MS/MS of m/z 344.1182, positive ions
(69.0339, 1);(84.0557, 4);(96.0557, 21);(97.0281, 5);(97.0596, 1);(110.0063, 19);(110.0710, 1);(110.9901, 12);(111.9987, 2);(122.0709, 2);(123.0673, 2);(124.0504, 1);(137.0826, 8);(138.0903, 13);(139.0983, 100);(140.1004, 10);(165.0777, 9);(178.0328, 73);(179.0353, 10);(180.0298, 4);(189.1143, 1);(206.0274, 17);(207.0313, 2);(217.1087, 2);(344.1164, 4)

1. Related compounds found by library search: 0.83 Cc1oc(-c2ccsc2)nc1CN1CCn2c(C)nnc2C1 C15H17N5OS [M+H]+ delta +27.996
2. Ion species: [M+H]+
3. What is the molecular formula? C16H17N5O2S
4. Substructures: amide, thiophene
5. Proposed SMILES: Cc1oc(-c2ccsc2)nc1CC(=O)N1CCn2c(C)nnc2C1
6. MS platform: Bruker timsTOF Pro 2
7. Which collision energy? 40 eV
8. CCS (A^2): 172.7
